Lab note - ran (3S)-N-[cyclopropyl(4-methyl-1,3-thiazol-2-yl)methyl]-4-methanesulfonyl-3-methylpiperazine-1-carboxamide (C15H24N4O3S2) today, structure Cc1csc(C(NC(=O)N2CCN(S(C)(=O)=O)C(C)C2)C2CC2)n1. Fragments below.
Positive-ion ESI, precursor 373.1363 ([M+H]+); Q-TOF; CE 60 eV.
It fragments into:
#1 80.050 | 3 "C5H6N+"
#2 85.076 | 6 "C4H9N2+"
#3 91.056 | 3
#4 108.082 | 3
#5 112.023 | 12 "C5H6NS+"
#6 113.030 | 9 "C5H7NS+"
#7 117.058 | 3
#8 118.066 | 7
#9 119.072 | 7
#10 136.022 | 4 "C7H6NS+"
#11 137.030 | 100 "C7H7NS+"
#12 150.039 | 56 "C8H8NS+"
#13 152.054 | 67 "C8H10NS+"
